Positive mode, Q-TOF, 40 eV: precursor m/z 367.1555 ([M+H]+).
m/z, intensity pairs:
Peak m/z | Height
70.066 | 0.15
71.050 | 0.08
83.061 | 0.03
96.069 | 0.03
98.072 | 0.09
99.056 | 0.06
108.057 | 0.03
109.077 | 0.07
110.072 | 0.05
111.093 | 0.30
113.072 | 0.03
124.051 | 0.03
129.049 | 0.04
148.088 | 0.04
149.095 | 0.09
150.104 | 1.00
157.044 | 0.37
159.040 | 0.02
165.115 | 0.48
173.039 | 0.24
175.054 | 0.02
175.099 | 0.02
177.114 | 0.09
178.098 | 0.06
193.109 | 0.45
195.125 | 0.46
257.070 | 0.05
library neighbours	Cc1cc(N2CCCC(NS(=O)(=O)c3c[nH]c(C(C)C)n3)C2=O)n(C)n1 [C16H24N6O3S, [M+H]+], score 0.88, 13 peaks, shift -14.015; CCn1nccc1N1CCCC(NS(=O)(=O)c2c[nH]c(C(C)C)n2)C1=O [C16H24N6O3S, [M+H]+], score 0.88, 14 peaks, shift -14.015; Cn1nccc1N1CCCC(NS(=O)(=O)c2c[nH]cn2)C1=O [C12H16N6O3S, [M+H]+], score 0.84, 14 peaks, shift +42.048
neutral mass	366.1474
candidate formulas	C11H25ClF2N4O5 (+0.2 ppm), C19H23FO6 (+1.0 ppm), C15H22N6O3S (+2.2 ppm); 88 CHNOPSFCl formulas within 10 ppm
formula	C15H22N6O3S
precursor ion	C15H23N6O3S+
smiles	CC(C)c1nc(S(=O)(=O)NC2CCCN(c3ccnn3C)C2=O)c[nH]1
